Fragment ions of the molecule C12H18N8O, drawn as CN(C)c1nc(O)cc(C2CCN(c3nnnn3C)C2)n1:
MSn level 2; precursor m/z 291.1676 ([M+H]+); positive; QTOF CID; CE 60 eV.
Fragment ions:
high (30-100%): [71.060, 92.049, 121.077 [C7H9N2+], 166.098 [C8H12N3O+], 96.044, 119.060 [C7H7N2+], 95.061 [C5H7N2+], 80.050]
CCS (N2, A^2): 162.6
